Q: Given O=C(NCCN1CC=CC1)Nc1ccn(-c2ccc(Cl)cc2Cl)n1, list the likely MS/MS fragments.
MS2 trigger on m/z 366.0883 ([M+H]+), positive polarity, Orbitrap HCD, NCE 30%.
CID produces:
strong (>30%): 96.081 [C6H10N+] 113.107 [C6H13N2+] 253.988 [C10H6Cl2N3O+] 297.030 [C12H11Cl2N4O+]
medium (5-30%): 139.086 [C7H11N2O+] 228.009 [C9H8Cl2N3+]
